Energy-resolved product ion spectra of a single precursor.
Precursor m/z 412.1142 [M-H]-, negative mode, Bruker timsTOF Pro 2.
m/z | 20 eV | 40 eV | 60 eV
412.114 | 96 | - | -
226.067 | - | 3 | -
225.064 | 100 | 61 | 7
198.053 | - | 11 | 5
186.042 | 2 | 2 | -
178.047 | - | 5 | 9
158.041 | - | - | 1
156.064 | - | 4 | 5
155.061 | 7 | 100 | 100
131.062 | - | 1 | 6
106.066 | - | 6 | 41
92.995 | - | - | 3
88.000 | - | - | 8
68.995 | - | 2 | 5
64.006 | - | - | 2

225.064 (C11H8F3N2-) dominates at low energy and 155.061 (C10H7N2-) at high energy.
1. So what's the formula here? C19H14F3N7O
2. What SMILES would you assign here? Cc1cccc(-n2ncc(C(=O)Nc3ccc(-n4nccn4)nc3)c2C(F)(F)F)c1
